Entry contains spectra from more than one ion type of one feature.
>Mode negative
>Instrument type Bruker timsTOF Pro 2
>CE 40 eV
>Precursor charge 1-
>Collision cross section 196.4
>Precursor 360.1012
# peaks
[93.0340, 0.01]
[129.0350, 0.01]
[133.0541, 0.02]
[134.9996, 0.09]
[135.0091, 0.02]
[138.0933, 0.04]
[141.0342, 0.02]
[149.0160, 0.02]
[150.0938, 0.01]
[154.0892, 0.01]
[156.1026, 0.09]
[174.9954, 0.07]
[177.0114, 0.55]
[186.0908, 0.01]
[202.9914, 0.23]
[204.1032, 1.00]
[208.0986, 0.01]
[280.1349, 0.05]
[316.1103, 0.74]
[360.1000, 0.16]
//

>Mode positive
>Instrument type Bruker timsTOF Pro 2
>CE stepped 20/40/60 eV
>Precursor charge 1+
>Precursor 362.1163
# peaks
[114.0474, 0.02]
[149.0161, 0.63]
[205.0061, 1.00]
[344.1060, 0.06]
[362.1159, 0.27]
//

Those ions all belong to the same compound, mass 361.1085 from 360.1012 as [M-H]-; 361.1090 from 362.1163 as [M+H]+.
{"formula": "C19H20ClNO4", "fragments": "from the [M-H]- precursor, 316.1103 C18H19ClNO2-, 204.1032 C12H14NO2-, 202.9914 C11H4ClO2-, 177.0114 C10H6ClO-, 156.1026 C8H14NO2-", "smiles": "O=C(O)CCC1CCCN(C(=O)c2ccc(-c3ccccc3Cl)o2)C1"}
